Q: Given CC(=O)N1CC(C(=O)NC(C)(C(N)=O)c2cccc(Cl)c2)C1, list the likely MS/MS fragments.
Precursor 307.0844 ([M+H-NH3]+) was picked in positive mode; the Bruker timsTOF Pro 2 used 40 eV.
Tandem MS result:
strong (>30%): 154.0423 [C8H9ClN+]
medium (5-30%): 125.0149 [C7H6Cl+] 127.0143 220.0549
weak (<5%): 84.0452 [C4H6NO+] 85.0298 137.0467 138.0122 [C7H5ClN+] 156.0338 192.0548 192.0575 [C11H11ClN+] 194.0742 [C11H13ClN+] 210.0476
Collision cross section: 179.7
